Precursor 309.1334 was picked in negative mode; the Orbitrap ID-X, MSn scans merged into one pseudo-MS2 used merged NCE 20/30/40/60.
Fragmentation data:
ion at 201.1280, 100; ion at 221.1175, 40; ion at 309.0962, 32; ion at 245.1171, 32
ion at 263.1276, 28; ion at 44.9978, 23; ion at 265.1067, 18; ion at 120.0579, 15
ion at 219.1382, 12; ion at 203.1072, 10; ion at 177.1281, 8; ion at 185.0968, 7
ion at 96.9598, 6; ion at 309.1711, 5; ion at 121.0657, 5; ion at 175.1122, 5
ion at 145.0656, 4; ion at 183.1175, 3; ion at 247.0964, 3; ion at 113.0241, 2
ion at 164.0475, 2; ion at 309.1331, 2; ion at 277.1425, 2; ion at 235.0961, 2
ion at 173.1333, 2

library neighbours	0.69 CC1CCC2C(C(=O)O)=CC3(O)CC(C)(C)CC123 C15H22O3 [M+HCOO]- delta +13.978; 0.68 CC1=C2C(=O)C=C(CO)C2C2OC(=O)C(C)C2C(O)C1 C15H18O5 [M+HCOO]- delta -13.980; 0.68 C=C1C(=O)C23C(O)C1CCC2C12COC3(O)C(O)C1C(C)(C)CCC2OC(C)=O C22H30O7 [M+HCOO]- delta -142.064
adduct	[M+HCOO]-
formula	C15H20O4
neutral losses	CH2O2 (formic acid from the adduct) to 263.1276
rdbe	6
class	Terpene lactones
name	Blennin B
smiles	CC1=C2CC(C)(C)CC2C(O)C2=C(C1)C(=O)OC2O
reported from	Lactarius blennius
